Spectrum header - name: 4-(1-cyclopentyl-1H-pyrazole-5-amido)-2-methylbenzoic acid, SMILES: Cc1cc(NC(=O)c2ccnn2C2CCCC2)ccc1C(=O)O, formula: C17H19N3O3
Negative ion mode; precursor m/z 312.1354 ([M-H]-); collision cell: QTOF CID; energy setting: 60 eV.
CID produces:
mz:
67.0295 89.0390 106.0661 108.0816 130.0656 132.0455
int:
58 3 44 24 4 100
annotation:
[C3H3N2-] [C7H5-] [C7H8N-] [C7H10N-] - [C8H6NO-]
Collision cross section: 190.9
